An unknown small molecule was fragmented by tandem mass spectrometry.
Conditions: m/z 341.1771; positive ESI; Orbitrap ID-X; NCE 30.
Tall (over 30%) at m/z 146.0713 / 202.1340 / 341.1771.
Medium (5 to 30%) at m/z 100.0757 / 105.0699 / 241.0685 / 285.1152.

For [M+H]+ the neutral molecule weighs 341.1771 - 1.0073 = 340.1698.
Q: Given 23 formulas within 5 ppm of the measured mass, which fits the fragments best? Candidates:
C19H21FN4O -0.3 ppm, 95%
C22H20N4 +3.0 ppm, 87%
C16H22F2N4O2 -3.7 ppm, 95%
C14H24N6O2S +4.9 ppm, 92%
Candidates C19H21FN4O and C16H22F2N4O2 share identical fragment coverage; final call C19H21FN4O (-0.3 ppm, RDBE 11).
So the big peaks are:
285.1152 C15H14FN4O+, loss of butene (C4H8)
202.1340 C12H16N3+, loss of C7H6FNO
146.0713 C8H8N3+, loss of C11H14FNO
The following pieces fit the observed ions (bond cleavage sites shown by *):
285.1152 *n1c(CCNC(=O)c2ccccc2F)nc2cccnc21
202.1340 *CCc1nc2cccnc2n1CC(C)C
What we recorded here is 2-FLUORO-N-{2-[3-(2-METHYLPROPYL)-3H-IMIDAZO[4,5-B]PYRIDIN-2-YL]ETHYL}BENZAMIDE, with formula C19H21FN4O and SMILES CC(C)Cn1c(CCNC(=O)c2ccccc2F)nc2cccnc21.
